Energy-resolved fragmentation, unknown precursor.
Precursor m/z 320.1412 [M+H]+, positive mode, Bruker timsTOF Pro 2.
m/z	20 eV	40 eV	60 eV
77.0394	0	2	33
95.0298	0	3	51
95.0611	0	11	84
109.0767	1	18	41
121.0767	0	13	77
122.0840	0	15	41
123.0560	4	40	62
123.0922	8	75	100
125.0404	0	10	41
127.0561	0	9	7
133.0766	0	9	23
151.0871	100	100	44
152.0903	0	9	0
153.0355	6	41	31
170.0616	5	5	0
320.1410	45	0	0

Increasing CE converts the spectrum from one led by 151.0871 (C8H11N2O+) to one led by 123.0922 (C7H11N2+).
Question: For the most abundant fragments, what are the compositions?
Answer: 153.0355 C8H6FO2+; 151.0871 C8H11N2O+; 133.0766 C8H9N2+; 125.0404 C7H6FO+; 123.0922 C7H11N2+; 122.0840 C7H10N2+; 95.0298 C6H4F+
Question: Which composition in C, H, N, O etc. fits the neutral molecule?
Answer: C16H18FN3O3
Question: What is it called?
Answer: 4-fluoro-3-methoxy-N-[3-(4-methyl-1H-imidazol-2-yl)oxolan-3-yl]benzamide
Question: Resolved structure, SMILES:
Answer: COc1cc(C(=O)NC2(c3nc(C)c[nH]3)CCOC2)ccc1F
